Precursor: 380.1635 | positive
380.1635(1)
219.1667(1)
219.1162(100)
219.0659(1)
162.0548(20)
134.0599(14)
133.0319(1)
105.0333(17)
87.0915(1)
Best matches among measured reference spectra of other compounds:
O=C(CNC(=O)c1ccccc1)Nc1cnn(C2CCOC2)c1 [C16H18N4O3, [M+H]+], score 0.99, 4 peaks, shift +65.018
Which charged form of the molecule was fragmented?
[M+H]+
Candidate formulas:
C18H25N3O4S (-0.9 ppm), C12H26N7O3PS (+1.8 ppm), C9H24F3N9S2 (+3.7 ppm), C19H21N7S (-4.5 ppm), C14H18F5N7 (+4.8 ppm); 46 CHNOPSFCl formulas within 5 ppm
Top-ranked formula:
C18H25N3O4S
Are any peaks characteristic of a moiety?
105.0333 = benzoyl
Translate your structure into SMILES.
O=C(NCC(=O)N1CCN(C2CCS(=O)(=O)CC2)CC1)c1ccccc1
Instrument:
Orbitrap ID-X
CE:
NCE 30%
